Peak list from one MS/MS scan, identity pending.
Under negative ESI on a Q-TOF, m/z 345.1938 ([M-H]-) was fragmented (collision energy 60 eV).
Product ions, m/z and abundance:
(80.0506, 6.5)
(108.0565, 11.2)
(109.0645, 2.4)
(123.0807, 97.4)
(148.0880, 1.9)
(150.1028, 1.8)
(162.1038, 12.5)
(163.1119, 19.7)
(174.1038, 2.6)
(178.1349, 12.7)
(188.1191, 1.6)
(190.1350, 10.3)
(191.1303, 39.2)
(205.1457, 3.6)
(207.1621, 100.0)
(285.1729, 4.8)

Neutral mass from [M-H]-: 345.1938 + 1.0073 = 346.2011 Da.
Accurate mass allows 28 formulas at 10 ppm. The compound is C18H26N4O3 (+1.7 ppm, 8 rings plus double bonds).
Observed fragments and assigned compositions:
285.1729 C16H21N4O-, loss of C2H4O2
207.1621 C11H19N4-, loss of C7H6O3
191.1303 C10H15N4-, loss of C8H10O3
190.1350 C11H16N3-, loss of C7H9NO3
178.1349 C10H16N3-, loss of C8H9NO3
163.1119 C11H15O-, loss of C7H10N4O2
162.1038 C9H12N3-, loss of C9H13NO3
108.0565 C5H6N3-, loss of C13H19NO3
80.0506 C5H6N-, loss of C13H19N3O3
Suggested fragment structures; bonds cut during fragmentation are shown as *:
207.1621 *N1CCC(Cc2n[nH]c(C(C)C)n2)CC1
190.1350 *CCC(CC*)Cc1n[nH]c(C(C)C)n1
108.0565 *c1n[nH]c(C(C)C)n1
80.0506 *C1CCN(*)CC1
These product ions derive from CC(C)c1nc(CC2CCN(C(=O)C3(C(=O)O)CC=CC3)CC2)n[nH]1, molecular formula C18H26N4O3.
